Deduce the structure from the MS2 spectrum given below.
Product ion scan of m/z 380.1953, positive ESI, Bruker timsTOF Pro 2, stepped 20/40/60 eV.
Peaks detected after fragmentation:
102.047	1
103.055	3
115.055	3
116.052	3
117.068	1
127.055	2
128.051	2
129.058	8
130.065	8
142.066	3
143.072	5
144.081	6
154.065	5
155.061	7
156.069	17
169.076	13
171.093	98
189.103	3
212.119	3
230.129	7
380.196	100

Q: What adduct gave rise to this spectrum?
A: [M+H]+
Q: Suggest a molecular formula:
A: C20H24F3N3O
Q: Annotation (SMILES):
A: CN(C)c1cc(C(=O)N(C)C2CCCCC2C(F)(F)F)nc2ccccc12
